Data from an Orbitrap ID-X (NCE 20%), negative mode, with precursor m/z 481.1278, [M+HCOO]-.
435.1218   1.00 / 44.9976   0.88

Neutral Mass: 436.1302
Candidate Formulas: C14H22F5N4O4P (-0.7 ppm), C23H21ClN4O3 (-1.4 ppm), C17H25FN2O8S (-4.5 ppm); 129 CHNOPSFCl formulas within 5 ppm
Formula: C23H21ClN4O3
Precursor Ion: C24H22ClN4O5-
Fragments: 435.1218 C23H20ClN4O3-
Rdbe: 15
Smiles: COc1ccc(C(C)NC(=O)Cn2cccc2-c2nc(-c3cccc(Cl)c3)no2)cc1
